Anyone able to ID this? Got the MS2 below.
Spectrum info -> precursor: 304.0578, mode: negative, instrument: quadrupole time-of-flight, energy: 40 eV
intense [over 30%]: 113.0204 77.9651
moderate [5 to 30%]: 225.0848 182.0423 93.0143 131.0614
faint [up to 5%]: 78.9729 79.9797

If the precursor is [M-H]-, then M = 304.0578 + 1.0073 = 305.0651 Da.
We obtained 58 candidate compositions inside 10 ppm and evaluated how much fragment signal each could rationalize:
C13H17ClFNO2S -0.6 ppm, 100%
C11H13F2N3O3S +1.7 ppm, 100%
C14H12FN3O2S +5.4 ppm, 100%
C11H16FN3O2S2 -5.6 ppm, 100%
Explained-intensity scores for C11H13F2N3O3S and C14H12FN3O2S are indistinguishable; the molecular formula is C11H13F2N3O3S (+1.7 ppm, RDBE 6).
Sub-formulas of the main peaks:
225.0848 C11H11F2N2O-, loss of HNO2S
182.0423 C9H6F2NO-, loss of C2H6N2O2S
113.0204 C6H3F2-, loss of C5H9N3O3S
93.0143 C6H2F-, loss of C5H10FN3O3S
79.9797 H2NO2S-, loss of C11H10F2N2O
78.9729 HNO2S-, loss of C11H11F2N2O
77.9651 NO2S-, loss of C11H12F2N2O
Putative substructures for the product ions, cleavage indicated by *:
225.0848 *N1CCN(C(=O)c2ccc(F)c(F)c2)CC1
113.0204 *c1ccc(F)c(F)c1
79.9797 *S(N)(=O)=O
78.9729 *S(N)(=O)=O
Output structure NS(=O)(=O)N1CCN(C(=O)c2ccc(F)c(F)c2)CC1, formula C11H13F2N3O3S.
